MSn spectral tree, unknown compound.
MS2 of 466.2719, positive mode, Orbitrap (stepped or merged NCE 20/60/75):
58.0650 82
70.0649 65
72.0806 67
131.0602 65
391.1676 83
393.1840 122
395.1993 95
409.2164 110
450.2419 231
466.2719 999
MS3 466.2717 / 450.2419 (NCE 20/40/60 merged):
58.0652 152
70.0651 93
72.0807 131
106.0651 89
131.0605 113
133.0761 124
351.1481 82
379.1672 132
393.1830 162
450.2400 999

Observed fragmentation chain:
C28H32N7+, minus CH4 gives C27H28N7+
Q: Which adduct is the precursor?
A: [M+H]+
Q: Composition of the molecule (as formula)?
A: C28H31N7
Q: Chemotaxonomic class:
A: Phenylbenzimidazoles
Q: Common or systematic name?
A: Methylproamine
Q: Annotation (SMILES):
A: Cc1cc(N(C)C)ccc1-c1nc2ccc(-c3nc4ccc(N5CCN(C)CC5)cc4[nH]3)cc2[nH]1
